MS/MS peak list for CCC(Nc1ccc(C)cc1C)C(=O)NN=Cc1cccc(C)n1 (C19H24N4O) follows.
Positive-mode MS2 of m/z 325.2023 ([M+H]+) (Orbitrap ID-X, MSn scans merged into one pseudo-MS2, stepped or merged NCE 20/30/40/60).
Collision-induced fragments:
m/z 162.1277;100 / 148.1119;4 / 147.1042;14 / 136.0868;13 / 132.0807;34 / 120.0807;20 / 119.0602;6 / 118.0651;4 / 117.0572;19 / 105.0698;6 / 91.0541;5 / 90.0463;4 / 89.0384;4 / 79.0541;5 / 77.0385;5 / 65.0385;4
